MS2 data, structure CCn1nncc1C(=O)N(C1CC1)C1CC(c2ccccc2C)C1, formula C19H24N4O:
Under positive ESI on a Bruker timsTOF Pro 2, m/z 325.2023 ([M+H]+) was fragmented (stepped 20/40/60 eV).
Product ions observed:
# Peak m/z | RA | ion
91.055 | 0.09 | C7H7+
105.070 | 0.26 | C8H9+
115.055 | 0.11 | C9H7+
117.070 | 0.15 | C9H9+
129.070 | 0.11 | C10H9+
130.078 | 0.20 | C10H10+
145.102 | 0.31 | C11H13+
325.203 | 1.00 | C19H25N4O+
CCS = 185.7
